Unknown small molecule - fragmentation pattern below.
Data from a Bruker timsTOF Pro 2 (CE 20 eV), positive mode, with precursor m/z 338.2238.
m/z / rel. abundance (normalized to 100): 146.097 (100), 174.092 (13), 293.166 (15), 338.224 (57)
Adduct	[M+H]+
Neutral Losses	C2H7N (dimethylamine or ethylamine) to 293.166
Formula	C21H27N3O
Smiles	c1cc(NC(=O)C2CCN(C)c3ccccc32)ccc1CCN(C)C
